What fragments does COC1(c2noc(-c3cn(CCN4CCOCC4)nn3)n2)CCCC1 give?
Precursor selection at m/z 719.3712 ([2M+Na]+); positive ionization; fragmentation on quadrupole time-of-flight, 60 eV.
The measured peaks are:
67.054:26[C5H7+] 70.066:22[C4H8N+] 99.081:296[C6H11O+] 100.077:131[C5H10NO+] 114.092:999[C6H12NO+]
Collision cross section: 268.5
